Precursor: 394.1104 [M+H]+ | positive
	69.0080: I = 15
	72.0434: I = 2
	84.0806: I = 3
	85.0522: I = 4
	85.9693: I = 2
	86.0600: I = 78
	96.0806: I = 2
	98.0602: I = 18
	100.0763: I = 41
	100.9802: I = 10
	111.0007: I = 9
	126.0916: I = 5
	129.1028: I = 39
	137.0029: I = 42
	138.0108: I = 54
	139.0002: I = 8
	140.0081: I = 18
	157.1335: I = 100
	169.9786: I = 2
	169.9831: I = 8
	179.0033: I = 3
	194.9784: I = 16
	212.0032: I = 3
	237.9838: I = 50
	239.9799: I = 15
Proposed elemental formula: C17H20ClN5O2S
Candidate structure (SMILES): CN(C(=O)Nc1nnc(-c2cccc(Cl)c2)s1)C1CCN2CCOC1C2
Instrument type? Bruker timsTOF Pro 2
Energy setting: 60 eV
CCS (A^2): 205.2
